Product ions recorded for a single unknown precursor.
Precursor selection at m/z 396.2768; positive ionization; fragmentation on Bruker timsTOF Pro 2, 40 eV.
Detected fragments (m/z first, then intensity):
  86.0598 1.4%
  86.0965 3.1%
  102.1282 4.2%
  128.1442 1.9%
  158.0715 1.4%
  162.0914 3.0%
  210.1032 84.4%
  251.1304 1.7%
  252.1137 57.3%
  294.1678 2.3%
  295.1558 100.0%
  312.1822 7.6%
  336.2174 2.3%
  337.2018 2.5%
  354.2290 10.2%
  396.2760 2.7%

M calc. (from [M+H]+): 396.2768 - 1.0073 = 395.2695 Da
10 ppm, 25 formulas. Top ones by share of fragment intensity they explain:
C15H35ClFN9 +1.8 ppm, 65%
C23H33N5O +2.6 ppm, 98%
C19H38FNO6 +3.1 ppm, 46%
C23H41NS2 +3.7 ppm, 45%
Chosen: C23H33N5O. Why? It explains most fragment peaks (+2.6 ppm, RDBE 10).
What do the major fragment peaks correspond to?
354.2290 C20H28N5O+, loss of propene (C3H6)
312.1822 C17H22N5O+, loss of C6H12
295.1558 C17H19N4O+, loss of C6H15N
252.1137 C15H14N3O+, loss of C8H20N2
210.1032 C13H12N3+, loss of C10H22N2O
102.1282 C6H16N+, loss of C17H18N4O
86.0965 C5H12N+, loss of C18H22N4O
Fragment-to-structure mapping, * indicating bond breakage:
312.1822 *N(*)CCNC(=O)CCc1c(C)nc2c3ccccc3nn2c1C
295.1558 *CCNC(=O)CCc1c(C)nc2c3ccccc3nn2c1C
252.1137 *C(=O)CCc1c(C)nc2c3ccccc3nn2c1C
210.1032 *Cc1c(C)nc2c3ccccc3nn2c1C
Conclusion: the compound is Cc1nc2c3ccccc3nn2c(C)c1CCC(=O)NCCN(C(C)C)C(C)C, formula C23H33N5O.
